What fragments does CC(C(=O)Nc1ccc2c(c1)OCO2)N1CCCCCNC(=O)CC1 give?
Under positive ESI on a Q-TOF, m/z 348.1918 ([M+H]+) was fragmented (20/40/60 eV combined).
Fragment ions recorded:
```
• 84.081 12%
• 86.097 6%
• 98.060 6%
• 98.097 26%
• 112.113 8%
• 171.150 8%
• 183.150 100%
• 348.193 53%
```
CCS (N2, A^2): 185.9
